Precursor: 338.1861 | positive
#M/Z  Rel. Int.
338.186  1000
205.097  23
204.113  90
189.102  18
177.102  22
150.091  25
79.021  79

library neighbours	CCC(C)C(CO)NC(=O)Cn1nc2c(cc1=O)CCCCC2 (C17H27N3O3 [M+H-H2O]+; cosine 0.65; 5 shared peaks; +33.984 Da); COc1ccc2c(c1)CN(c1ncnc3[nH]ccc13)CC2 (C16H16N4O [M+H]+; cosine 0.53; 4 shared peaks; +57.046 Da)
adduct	[M+H-H2O]+
candidate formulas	C20H25N3O3 (-0.6 ppm), C15H34ClN3S2 (+3.2 ppm), C15H28F3N3OS (-3.2 ppm); 19 CHNOPSFCl formulas within 5 ppm
formula	C20H25N3O3
precursor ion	C20H24N3O2+
rdbe	10
smiles	O=C(Cn1nc2c(cc1=O)CCCCC2)NC(CO)Cc1ccccc1
instrument	Orbitrap ID-X
collision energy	NCE 20
